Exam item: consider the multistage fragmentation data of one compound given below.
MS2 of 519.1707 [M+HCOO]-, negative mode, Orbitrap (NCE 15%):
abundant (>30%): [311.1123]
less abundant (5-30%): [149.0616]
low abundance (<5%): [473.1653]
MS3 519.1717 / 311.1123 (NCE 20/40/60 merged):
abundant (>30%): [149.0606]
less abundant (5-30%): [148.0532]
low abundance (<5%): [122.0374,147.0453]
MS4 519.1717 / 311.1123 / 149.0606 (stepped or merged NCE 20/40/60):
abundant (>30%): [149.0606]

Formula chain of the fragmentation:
C22H31O14-, minus C7H12O7 gives C15H19O7-, minus C6H10O5 gives C9H9O2-
FORMULA: C21H30O12
CLASS: Organic oxygen compounds > Organooxygen compounds > Carbohydrates and carbohydrate conjugates
SMILES: C=CCc1ccc(OC2OC(CO)C(O)C(O)C2O)c(OC2OC(CO)C(O)C(O)C2O)c1
NAME: 3,4-Dihydroxyallylbenzene 3,4-di-O-glucoside
